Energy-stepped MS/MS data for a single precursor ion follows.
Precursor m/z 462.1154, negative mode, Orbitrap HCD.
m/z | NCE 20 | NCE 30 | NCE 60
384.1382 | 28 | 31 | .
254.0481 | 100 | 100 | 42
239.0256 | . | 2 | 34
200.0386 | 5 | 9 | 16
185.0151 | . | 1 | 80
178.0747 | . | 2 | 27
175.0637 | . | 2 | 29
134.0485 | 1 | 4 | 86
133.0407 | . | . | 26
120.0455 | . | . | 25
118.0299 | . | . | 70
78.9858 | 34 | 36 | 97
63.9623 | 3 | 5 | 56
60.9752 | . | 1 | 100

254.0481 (C11H12NO4S-) is most intense at low collision energy but is overtaken by 60.9752 (CHOS-) at high collision energy.
adduct	[M-H]-
formula	C21H25N3O5S2
smiles	COc1ccc(N(C(C)C(=O)NN=Cc2ccc(OC3CSC3)cc2)S(C)(=O)=O)cc1
